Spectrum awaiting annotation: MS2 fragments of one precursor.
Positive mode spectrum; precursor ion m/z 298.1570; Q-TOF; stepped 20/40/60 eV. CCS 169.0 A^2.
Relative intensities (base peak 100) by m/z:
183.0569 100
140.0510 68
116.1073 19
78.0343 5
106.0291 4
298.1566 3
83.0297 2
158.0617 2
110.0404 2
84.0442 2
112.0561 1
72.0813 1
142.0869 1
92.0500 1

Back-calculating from [M+H]+, 298.1570 - 1.0073 yields a neutral mass of 297.1497 Da.
At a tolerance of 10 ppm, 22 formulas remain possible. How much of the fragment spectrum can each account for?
C14H20FN3O3 +2.9 ppm, 100%
C10H19N9S +4.4 ppm, 65%
C17H19N3O2 +6.7 ppm, 97%
C9H23N5O4S +8.9 ppm, 94%
Coverage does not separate C14H20FN3O3 from C17H19N3O2; the formula is C14H20FN3O3 (+2.9 ppm, RDBE 6).
What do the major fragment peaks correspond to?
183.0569 C8H8FN2O2+, loss of C6H13NO
140.0510 C7H7FNO+, loss of C7H14N2O2
116.1073 C6H14NO+, loss of C8H7FN2O2
106.0291 C6H4NO+, loss of C8H17FN2O2
78.0343 C5H4N+, loss of C9H17FN2O3
Fragment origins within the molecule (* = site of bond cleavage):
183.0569 *C(=O)NCc1nccc(OC)c1F
140.0510 *Cc1nccc(OC)c1F
116.1073 *N1CCCOC(C)C1
106.0291 *c1nccc(OC)c1*
Which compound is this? N-[(3-fluoro-4-methoxypyridin-2-yl)methyl]-2-methyl-1,4-oxazepane-4-carboxamide, C14H20FN3O3, SMILES COc1ccnc(CNC(=O)N2CCCOC(C)C2)c1F.
